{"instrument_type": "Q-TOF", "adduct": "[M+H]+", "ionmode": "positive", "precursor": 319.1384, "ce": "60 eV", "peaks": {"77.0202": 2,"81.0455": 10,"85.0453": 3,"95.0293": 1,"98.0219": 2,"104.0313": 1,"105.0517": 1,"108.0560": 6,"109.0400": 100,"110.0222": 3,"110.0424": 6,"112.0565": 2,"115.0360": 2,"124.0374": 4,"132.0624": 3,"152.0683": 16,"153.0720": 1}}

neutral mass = 318.1304
formula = C13H17F3N4O2
fragments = 152.0683 C6H9F3N+, 109.0400 C5H5N2O+, 108.0560 C5H6N3+
smiles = c1c(C(=O)NC2CCC(C(F)(F)F)N(C(C)=O)C2)ncn1C
